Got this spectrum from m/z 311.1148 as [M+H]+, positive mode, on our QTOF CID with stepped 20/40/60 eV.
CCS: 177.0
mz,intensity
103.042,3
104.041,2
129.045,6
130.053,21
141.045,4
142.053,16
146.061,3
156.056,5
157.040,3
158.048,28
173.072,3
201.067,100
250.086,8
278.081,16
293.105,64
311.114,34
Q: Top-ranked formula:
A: C16H14N4O3
Q: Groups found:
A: amide, phenol, methoxy, benzene ring, pyridine, pyrazole
Q: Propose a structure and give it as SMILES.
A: COc1ccc(-n2ccc(C(=O)Nc3cnccc3O)n2)cc1
